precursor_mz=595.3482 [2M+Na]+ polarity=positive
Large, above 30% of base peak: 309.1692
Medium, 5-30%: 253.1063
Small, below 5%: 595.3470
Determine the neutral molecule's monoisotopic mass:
286.1794
Formula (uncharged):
C16H22N4O
Top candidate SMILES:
CCN(C(=O)c1ncn(C(C)(C)C)n1)c1ccccc1C
Which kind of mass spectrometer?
Bruker timsTOF Pro 2
Which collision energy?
stepped 20/40/60 eV
CCS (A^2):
255.4
